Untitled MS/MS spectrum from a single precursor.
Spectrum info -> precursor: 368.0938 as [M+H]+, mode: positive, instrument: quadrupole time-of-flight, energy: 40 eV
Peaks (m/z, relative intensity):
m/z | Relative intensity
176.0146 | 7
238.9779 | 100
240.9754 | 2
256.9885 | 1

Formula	C17H19Cl2N3O2
Name	1-(3,4-dichlorophenyl)-3-[3-(ethoxymethyl)pyrrolidine-1-carbonyl]-1H-pyrazole
Smiles	CCOCC1CCN(C(=O)c2ccn(-c3ccc(Cl)c(Cl)c3)n2)C1
